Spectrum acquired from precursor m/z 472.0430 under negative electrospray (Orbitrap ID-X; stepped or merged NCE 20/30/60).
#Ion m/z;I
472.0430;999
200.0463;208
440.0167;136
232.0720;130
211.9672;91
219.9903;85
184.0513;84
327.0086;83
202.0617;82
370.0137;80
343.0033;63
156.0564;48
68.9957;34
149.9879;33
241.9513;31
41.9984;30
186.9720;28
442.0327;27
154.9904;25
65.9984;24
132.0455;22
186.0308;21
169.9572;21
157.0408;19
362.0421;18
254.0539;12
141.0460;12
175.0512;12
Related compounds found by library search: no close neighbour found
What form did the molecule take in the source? [M-H]-
Best-fit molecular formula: C20H16Cl2F3N3O3
Can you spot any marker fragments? 41.9984 = cyanate
Q: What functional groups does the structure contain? amide; benzene ring; trifluoromethyl; aryl chloride
Identify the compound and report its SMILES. CON=CNC(=O)c1ccc(C2=NOC(c3cc(Cl)cc(Cl)c3)(C(F)(F)F)C2)cc1C
Known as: Fluxametamide
